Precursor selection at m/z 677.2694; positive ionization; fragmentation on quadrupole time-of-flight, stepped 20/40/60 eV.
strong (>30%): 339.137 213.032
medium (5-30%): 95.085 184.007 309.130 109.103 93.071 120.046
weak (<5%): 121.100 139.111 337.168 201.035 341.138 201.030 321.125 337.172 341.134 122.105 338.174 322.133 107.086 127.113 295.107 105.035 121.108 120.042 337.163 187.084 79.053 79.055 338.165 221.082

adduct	[2M+H]+
neutral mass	338.1300
formula	C16H22N2O4S
precursor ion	C32H45N4O8S2+
smiles	CC1N(S(=O)(=O)c2cccc(C(N)=O)c2)CCC12CCOCC2
